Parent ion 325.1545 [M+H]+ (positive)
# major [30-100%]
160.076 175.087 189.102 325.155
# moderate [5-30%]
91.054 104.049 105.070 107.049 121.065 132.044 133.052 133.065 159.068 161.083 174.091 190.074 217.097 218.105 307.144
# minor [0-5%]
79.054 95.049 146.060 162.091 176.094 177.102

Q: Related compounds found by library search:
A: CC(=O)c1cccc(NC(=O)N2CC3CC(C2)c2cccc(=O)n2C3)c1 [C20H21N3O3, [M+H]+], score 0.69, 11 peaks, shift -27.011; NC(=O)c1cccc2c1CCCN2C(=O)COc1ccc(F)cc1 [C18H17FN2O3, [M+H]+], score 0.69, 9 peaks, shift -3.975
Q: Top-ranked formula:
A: C19H20N2O3
Q: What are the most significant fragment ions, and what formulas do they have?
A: 217.097 C12H13N2O2+; 189.102 C11H13N2O+; 175.087 C10H11N2O+; 161.083 C10H11NO+; 160.076 C10H10NO+; 133.052 C8H7NO+; 132.044 C8H6NO+; 91.054 C7H7+
Q: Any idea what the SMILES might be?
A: Cc1ccc(OCC(=O)NN=C2CCOc3c(C)cccc32)cc1
Q: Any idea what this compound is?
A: N'-(8-methyl-2,3-dihydro-4H-chromen-4-ylidene)-2-(4-methylphenoxy)acetohydrazide
Q: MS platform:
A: Orbitrap ID-X, MSn scans merged into one pseudo-MS2
Q: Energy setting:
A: NCE 20/30/40/60 merged
